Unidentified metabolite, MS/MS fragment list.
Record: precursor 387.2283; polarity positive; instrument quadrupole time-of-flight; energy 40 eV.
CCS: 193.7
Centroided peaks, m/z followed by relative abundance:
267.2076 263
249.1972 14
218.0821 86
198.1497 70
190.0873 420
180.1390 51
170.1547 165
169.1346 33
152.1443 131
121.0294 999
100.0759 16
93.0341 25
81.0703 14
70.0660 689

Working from [M+H]+: M = 387.2283 - 1.0073 = 386.2210 Da.
Within 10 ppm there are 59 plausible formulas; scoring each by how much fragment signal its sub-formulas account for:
C15H30N8O2S -0.6 ppm, 100%
C22H30N2O4 +1.2 ppm, 100%
C16H31N6O3P +3.9 ppm, 97%
C15H27FN8O3 +5.2 ppm, 97%
C13H29F3N8S +5.8 ppm, 90%
Rather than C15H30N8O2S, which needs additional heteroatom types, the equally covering C22H30N2O4 is selected (+1.2 ppm, RDBE 9).
The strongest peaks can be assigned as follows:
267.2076 C15H27N2O2+, loss of C7H4O2
218.0821 C12H12NO3+, loss of C10H19NO
190.0873 C11H12NO2+, loss of C11H19NO2
170.1547 C10H20NO+, loss of C12H11NO3
152.1443 C10H18N+, loss of C12H13NO4
121.0294 C7H5O2+, loss of C15H26N2O2
70.0660 C4H8N+, loss of C18H23NO4; pyrrolinium (proline/pyrrolidine immonium)
Pieces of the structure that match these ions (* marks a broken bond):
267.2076 *N1CCCC1C(=O)N1CC(C)(C)OC2(CCCC2)C1
218.0821 *C(=O)C1CCCN1C(=O)c1ccccc1O
190.0873 *C1CCCN1C(=O)c1ccccc1O
170.1547 *N1CC(C)(C)OC2(CCCC2)C1
Formula C22H30N2O4 - structure CC1(C)CN(C(=O)C2CCCN2C(=O)c2ccccc2O)CC2(CCCC2)O1.
